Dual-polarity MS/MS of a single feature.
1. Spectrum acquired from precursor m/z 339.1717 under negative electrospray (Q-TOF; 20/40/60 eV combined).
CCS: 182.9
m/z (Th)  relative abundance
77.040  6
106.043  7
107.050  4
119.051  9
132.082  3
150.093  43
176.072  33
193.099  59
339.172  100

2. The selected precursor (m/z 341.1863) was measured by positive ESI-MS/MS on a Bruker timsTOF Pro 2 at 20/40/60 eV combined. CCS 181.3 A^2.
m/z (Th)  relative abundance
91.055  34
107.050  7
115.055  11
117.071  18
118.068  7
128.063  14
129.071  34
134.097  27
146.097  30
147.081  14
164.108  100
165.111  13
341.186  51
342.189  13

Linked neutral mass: 340.1790 from 339.1717 as [M-H]-; 340.1790 from 341.1863 as [M+H]+
Q: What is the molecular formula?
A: C20H24N2O3
Q: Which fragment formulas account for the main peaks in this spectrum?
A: from the [M-H]- precursor, 193.099 C10H13N2O2-; 176.072 C10H10NO2-; 150.093 C9H12NO-; 119.051 C8H7O-; 106.043 C7H6O-
Q: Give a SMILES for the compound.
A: O=C(NCCCc1ccc(O)cc1)NC1CCOC1c1ccccc1
